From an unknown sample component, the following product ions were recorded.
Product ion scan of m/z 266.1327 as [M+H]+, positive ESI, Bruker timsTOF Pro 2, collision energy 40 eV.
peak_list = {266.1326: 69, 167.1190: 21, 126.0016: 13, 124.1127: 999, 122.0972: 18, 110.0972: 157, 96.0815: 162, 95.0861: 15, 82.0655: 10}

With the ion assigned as [M+H]+, the free molecule has mass 266.1327 - 1.0073 = 265.1254.
Mass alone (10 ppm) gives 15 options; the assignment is C13H19N3OS, error +2.0 ppm, RDBE 6.
Peak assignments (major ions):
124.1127 C8H14N+, loss of C5H6N2OS
110.0972 C7H12N+, loss of C6H8N2OS
96.0815 C6H10N+, loss of C7H10N2OS
Result: N-[(hexahydro-1H-pyrrolizin-7a-yl)methyl]-5-methyl-1,2-thiazole-3-carboxamide | C13H19N3OS | Cc1cc(C(=O)NCC23CCCN2CCC3)ns1
